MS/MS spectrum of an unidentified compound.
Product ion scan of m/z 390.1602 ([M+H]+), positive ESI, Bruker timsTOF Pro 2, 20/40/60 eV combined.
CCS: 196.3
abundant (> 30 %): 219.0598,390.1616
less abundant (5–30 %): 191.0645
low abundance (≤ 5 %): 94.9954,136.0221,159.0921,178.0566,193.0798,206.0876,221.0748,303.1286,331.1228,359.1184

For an [M+H]+ ion, the uncharged species has mass 390.1602 - 1.0073 = 389.1529 Da.
Formula: C18H23N5O3S, +2.0 ppm, RDBE 10 (one of 104 candidates at 10 ppm).
Formulas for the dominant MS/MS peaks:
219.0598 C11H11N2OS+, loss of C7H13N3O2
193.0798 C10H13N2S+, loss of C8H11N3O3
191.0645 C10H11N2S+, loss of C8H13N3O3
Putative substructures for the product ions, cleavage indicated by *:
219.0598 *C(=O)c1sc2nc(CC)nc(C)c2c1C
193.0798 *c1sc2nc(CC)nc(C)c2c1C
191.0645 *c1sc2nc(CC)nc(C)c2c1C
The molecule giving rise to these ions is CCc1nc(C)c2c(C)c(C(=O)N3CCN(CC(=O)NC)C(=O)C3)sc2n1 (C18H23N5O3S).
